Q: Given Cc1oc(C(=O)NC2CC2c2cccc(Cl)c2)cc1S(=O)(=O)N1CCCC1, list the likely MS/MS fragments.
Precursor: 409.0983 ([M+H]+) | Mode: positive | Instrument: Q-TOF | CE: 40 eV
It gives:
strong (>30%): 70.065 172.991 242.048
medium (5-30%): 81.034 109.029 115.055 116.062 122.061 125.024 144.996 150.092 151.032 166.086 194.082
CCS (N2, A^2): 207.6
